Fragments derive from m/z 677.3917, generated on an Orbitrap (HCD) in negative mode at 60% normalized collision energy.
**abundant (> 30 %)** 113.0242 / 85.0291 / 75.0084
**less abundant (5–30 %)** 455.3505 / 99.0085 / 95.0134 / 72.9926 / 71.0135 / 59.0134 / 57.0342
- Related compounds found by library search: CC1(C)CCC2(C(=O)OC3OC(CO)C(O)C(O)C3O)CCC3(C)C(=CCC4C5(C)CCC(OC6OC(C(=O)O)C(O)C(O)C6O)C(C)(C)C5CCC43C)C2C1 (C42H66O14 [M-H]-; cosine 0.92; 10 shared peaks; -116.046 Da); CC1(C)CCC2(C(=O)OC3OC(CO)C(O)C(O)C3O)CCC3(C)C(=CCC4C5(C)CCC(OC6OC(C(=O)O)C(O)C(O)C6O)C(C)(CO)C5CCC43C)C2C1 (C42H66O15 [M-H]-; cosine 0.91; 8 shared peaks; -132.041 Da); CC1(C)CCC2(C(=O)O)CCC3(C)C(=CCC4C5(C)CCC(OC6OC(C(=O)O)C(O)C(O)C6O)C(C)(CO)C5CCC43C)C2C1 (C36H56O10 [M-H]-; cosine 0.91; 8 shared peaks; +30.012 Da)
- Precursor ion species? [M+HCOO]-
- Chemical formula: C36H56O9
- What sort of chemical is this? Prenol lipids / Terpene glycosides
- Which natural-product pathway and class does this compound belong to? Terpenoids; Triterpenoids; Oleanane triterpenoids
- Name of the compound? Calenduloside E
- SMILES: CC1(C)CCC2(C(=O)O)CCC3(C)C(=CCC4C5(C)CCC(OC6OC(C(=O)O)C(O)C(O)C6O)C(C)(C)C5CCC43C)C2C1
- Which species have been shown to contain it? Hedera taurica, Aralia elata, among others
